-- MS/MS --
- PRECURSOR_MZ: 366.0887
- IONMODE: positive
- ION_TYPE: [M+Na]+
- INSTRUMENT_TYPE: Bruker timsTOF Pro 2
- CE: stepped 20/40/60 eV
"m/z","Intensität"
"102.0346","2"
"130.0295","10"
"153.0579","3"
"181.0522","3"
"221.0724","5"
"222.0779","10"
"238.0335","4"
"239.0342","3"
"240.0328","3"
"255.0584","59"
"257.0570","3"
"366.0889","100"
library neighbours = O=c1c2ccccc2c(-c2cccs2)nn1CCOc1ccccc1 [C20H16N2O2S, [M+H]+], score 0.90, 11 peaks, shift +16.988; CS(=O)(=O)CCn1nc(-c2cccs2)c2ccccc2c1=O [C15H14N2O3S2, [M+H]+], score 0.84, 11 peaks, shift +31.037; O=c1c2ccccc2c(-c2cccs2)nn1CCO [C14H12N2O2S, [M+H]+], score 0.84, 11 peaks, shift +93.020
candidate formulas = C17H17N3O3S (+1.2 ppm), C9H18F5N3O3S (+1.7 ppm), C15H19FNO5P (+2.9 ppm), C12H24Cl2N3O2P (+3.4 ppm); 76 CHNOPSFCl formulas within 10 ppm
formula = C17H17N3O3S
fragments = 255.0584 C14H11N2OS+, 238.0335 C14H8NOS+
groups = carbamate, benzene ring, thiophene
smiles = C(COC(=O)N(C)C)n1nc(-c2cccs2)c2ccccc2c1=O
